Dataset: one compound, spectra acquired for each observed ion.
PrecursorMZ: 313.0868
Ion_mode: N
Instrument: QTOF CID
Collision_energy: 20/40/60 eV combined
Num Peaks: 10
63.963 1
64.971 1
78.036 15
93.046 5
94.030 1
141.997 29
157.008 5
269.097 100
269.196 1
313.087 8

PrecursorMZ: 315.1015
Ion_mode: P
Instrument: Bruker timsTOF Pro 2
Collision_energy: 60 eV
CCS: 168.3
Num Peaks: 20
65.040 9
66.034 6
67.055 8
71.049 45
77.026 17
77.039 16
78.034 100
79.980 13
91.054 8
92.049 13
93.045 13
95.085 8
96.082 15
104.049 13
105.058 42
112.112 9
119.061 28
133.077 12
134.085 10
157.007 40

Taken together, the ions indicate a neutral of 314.0941 from 313.0868 as [M-H]-; 314.0942 from 315.1015 as [M+H]+.
1. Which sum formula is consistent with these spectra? C13H18N2O5S
2. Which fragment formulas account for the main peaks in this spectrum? from the [M+H]+ precursor, 157.007 C5H5N2O2S+; 78.034 C5H4N+; 77.039 C6H5+; 77.026 C5H3N+; 71.049 C4H7O+
3. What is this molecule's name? 5-{[1-(oxolan-2-yl)propyl]sulfamoyl}pyridine-2-carboxylic acid
4. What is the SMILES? CCC(NS(=O)(=O)c1ccc(C(=O)O)nc1)C1CCCO1
